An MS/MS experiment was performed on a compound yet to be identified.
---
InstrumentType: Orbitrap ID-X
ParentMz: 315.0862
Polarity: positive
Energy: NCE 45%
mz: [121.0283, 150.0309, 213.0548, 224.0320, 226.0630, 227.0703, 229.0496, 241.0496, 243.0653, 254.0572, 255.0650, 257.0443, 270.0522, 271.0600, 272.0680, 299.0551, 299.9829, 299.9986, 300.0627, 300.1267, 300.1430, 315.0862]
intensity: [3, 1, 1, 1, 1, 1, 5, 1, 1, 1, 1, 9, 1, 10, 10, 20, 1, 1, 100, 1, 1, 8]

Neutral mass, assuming [M+H]+: 315.0862 - 1.0073 = 314.0789 Da.
Tolerance 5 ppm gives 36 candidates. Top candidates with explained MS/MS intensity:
C15H16F2O3S +0.3 ppm, 97%
C17H14O6 -0.4 ppm, 98%
C8H16FN4O6P -0.7 ppm, 97%
C9H16ClFN4O5 -1.3 ppm, 97%
C8H16F2N6OS2 -1.9 ppm, 91%
With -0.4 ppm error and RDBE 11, C17H14O6 fits the fragments better than the alternatives.
Sub-formulas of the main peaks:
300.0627 C16H12O6+, loss of a methyl radical (CH3)
299.0551 C16H11O6+, loss of CH4
272.0680 C15H12O5+, loss of C2H3O
271.0600 C15H11O5+, loss of C2H4O
257.0443 C14H9O5+, loss of C3H6O
We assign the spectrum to Kumatakenin, formula C17H14O6, SMILES COc1cc(O)c2c(=O)c(OC)c(-c3ccc(O)cc3)oc2c1.
NPClassifier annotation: Shikimates and Phenylpropanoids > Flavonoids
